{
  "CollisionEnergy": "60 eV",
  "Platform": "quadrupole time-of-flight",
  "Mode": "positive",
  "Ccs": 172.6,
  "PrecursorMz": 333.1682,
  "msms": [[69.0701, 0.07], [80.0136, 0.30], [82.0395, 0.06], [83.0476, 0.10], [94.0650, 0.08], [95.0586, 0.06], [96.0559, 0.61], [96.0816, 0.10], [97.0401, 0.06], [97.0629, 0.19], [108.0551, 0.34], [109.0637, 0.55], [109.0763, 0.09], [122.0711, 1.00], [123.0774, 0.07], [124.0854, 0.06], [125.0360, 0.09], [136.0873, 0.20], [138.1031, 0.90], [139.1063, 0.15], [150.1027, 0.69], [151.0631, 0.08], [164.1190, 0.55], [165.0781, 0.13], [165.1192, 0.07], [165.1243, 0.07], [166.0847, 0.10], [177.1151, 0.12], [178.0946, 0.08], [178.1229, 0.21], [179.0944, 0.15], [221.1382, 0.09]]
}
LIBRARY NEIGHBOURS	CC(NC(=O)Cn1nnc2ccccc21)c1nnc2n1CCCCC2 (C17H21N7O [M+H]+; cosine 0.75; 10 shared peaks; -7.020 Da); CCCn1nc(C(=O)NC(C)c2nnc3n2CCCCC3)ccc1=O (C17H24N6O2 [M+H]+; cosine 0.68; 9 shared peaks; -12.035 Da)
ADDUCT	[M+H]+
CANDIDATE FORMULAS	C20H25FOS (-0.3 ppm), C12H21FN6O4 (+0.3 ppm), C17H23F3O3 (+3.0 ppm), C15H20N6O3 (+3.7 ppm), C10H26FN4O5P (-4.7 ppm); 46 CHNOPSFCl formulas within 10 ppm
FORMULA	C15H20N6O3
SMILES	CC(NC(=O)Cn1[nH]c(=O)ccc1=O)c1nnc2n1CCCCC2
